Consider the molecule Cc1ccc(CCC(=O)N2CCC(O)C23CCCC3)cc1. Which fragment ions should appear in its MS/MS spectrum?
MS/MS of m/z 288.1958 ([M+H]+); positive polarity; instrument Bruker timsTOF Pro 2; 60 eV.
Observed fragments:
77.039 / 29 "C6H5+"
79.054 / 39 "C6H7+"
91.054 / 23 "C7H7+"
93.070 / 3 "C7H9+"
95.086 / 4 "C7H11+"
103.054 / 15 "C8H7+"
105.070 / 100 "C8H9+"
115.054 / 2 "C9H7+"
117.070 / 9 "C9H9+"
119.086 / 21 "C9H11+"
124.112 / 10 "C8H14N+"
